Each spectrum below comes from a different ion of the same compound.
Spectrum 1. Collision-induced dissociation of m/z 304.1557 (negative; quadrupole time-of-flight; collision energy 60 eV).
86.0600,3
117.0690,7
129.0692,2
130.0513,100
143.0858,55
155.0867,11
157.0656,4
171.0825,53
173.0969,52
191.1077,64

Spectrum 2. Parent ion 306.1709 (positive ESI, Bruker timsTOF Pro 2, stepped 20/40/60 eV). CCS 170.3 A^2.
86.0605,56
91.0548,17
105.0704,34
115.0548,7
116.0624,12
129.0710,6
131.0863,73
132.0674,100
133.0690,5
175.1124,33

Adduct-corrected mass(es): 305.1630 from 304.1557 as [M-H]-; 305.1636 from 306.1709 as [M+H]+.
formula: C17H23NO4
fragments: from the [M+H]+ precursor, 175.1124 C12H15O+; 132.0674 C5H10NO3+; 131.0863 C10H11+; 105.0704 C8H9+; 86.0605 C4H8NO+
smiles: Cc1ccc(CCCCC(=O)N2CCOCC2C(=O)O)cc1
